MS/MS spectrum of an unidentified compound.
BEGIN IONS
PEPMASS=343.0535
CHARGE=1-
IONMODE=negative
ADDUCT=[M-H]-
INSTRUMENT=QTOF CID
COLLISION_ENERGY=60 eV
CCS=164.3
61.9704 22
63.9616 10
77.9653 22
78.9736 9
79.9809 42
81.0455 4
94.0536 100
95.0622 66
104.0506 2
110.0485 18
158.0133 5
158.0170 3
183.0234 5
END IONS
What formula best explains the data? C12H16N4O4S2. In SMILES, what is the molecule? Cc1n[nH]c(C)c1S(=O)(=O)Nc1ccc(CS(N)(=O)=O)cc1.
